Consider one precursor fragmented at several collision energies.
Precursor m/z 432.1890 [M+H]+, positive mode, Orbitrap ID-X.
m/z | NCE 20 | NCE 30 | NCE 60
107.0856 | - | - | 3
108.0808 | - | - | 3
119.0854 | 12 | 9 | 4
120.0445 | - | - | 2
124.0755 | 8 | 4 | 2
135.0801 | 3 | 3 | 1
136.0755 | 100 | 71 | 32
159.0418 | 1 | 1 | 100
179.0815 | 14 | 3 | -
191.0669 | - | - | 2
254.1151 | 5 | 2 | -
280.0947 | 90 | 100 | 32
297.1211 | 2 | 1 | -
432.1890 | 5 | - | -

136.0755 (C8H10NO+) rules the low-energy spectrum, and 159.0418 (C8H6F3+) rules the high-energy one.
1. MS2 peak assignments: 280.0947 C15H13F3NO+, 179.0815 C9H11N2O2+, 159.0418 C8H6F3+, 136.0755 C8H10NO+
2. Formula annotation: C23H24F3N3O2
3. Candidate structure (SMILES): Cc1cc(C)c(CNC(=O)c2c(C)cn(Cc3ccc(C(F)(F)F)cc3)c2C)c(=O)[nH]1
4. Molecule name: DM-01
